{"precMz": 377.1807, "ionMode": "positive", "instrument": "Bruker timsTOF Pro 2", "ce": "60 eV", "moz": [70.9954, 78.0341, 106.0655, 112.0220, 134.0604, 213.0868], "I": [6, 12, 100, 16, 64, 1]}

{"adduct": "[M+H]+", "neutral_mass": "376.1733", "precursor_ion": "C19H26FN4OS+", "fragments": "134.0604 C8H8NO+, 112.0220 C5H6NS+, 106.0655 C7H8N+", "formula": "C19H25FN4OS", "rdbe": "9", "groups": "amide, tertiary amine, pyridine, pyrrolidine, thiazole", "smiles": "Cc1nc(CN2CC(F)CC2CN(C)C(=O)CCc2ccccn2)cs1"}
